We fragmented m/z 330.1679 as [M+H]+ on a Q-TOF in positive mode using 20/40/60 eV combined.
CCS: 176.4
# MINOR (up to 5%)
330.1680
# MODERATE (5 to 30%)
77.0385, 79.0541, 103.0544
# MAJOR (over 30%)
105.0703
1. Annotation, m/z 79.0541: C6H7+
2. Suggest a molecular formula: C17H22F3NO2
3. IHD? 6
4. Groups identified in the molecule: amide; benzene ring; trifluoromethyl
5. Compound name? 2-(2-phenylethoxy)-N-[4-(trifluoromethyl)cyclohexyl]acetamide
6. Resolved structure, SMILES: O=C(COCCc1ccccc1)NC1CCC(C(F)(F)F)CC1
